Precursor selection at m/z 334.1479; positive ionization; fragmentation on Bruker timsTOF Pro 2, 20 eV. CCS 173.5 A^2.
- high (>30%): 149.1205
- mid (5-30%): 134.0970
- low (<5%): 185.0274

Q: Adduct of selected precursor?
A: [M+H]+
Q: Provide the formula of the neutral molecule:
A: C18H23NO3S
Q: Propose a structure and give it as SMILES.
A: CCc1cccc(CC)c1NS(=O)(=O)c1cc(C)ccc1OC
